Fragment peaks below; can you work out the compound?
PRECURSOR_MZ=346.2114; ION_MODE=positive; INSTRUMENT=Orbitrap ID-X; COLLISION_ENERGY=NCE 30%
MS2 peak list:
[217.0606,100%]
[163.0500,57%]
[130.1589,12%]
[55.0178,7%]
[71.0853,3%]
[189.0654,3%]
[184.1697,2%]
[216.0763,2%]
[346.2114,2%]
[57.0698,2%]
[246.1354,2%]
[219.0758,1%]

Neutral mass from [M+H]+: 346.2114 - 1.0073 = 345.2041 Da.
5 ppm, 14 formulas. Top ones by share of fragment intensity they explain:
C14H28ClN7O -0.8 ppm, 99%
C15H31F3NO2P -0.9 ppm, 97%
C16H31ClF3NO -1.5 ppm, 64%
C9H25F2N9O3 -2.1 ppm, 64%
C19H27N3O3 -3.2 ppm, 100%
Most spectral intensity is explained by C19H27N3O3; it sits at -3.2 ppm with RDBE 8.
Fragment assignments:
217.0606 C11H9N2O3+, loss of C8H19N
163.0500 C8H7N2O2+, loss of C11H21NO
130.1589 C8H20N+, loss of C11H8N2O3
71.0853 C5H11+, loss of C14H17N3O3
55.0178 C3H3O+, loss of C16H25N3O2
Record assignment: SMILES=c12ccccc1c(=O)n(CCC(=O)NCC(CC)CCCC)c(=O)[nH]2; formula=C19H27N3O3
